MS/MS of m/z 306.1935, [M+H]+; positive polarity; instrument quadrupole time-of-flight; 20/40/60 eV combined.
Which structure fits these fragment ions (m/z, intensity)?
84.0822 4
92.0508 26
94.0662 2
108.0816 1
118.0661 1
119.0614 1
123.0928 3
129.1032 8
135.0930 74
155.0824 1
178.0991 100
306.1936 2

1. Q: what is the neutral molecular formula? C15H23N5O2
2. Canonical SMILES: CN(C)c1ncccc1CNC(=O)NC1CCCCNC1=O
